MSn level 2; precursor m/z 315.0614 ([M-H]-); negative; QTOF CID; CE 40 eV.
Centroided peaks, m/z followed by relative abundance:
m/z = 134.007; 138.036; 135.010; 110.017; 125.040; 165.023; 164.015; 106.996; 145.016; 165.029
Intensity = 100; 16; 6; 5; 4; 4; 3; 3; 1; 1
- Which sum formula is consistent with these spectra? C16H13FN2O2S
- Title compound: N-[(3-fluoro-5-methoxyphenyl)methyl]-1,3-benzothiazole-6-carboxamide
- Any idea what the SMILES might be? COc1cc(F)cc(CNC(=O)c2ccc3ncsc3c2)c1
